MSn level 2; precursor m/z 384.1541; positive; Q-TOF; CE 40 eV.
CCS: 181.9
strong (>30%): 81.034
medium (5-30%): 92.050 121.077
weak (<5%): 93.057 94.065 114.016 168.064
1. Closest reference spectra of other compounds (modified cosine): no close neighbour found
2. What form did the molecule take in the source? [M+H]+
3. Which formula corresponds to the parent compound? C18H20F3N3O3
4. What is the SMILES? CC(C)C(NC(=O)C(F)(F)F)C(=O)N(Cc1cccnc1)Cc1ccco1
